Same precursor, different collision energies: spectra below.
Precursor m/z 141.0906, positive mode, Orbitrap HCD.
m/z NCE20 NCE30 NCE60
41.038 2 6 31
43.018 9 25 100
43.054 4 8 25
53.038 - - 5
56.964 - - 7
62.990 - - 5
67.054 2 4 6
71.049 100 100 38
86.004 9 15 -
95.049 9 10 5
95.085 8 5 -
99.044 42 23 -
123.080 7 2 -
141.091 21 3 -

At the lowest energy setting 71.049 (C4H7O+) is the base peak; at the highest, 43.018 (C2H3O+) is.
Adduct: [M+H-H2O]+
Fragments: 99.044 C5H7O2+, 71.049 C4H7O+, 43.054 C3H7+, 43.018 C2H3O+, 41.038 C3H5+
Formula: C8H14O3
Smiles: CC(CC1CCCO1)C(=O)O
